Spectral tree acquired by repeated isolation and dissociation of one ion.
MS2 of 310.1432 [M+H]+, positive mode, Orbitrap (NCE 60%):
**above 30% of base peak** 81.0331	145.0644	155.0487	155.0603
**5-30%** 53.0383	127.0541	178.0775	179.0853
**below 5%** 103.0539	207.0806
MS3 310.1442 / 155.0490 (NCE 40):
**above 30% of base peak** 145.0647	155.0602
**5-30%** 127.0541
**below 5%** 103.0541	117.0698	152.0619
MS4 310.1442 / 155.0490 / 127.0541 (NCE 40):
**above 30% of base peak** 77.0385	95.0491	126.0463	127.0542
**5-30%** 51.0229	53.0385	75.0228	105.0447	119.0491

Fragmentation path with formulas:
C19H20NO3+, minus C8H13NO2 gives C11H7O+, minus CO gives C10H7+
FORMULA: C19H19NO3
SMILES: O=C(c1cccc2ccccc12)N(CCOC)Cc1ccoc1
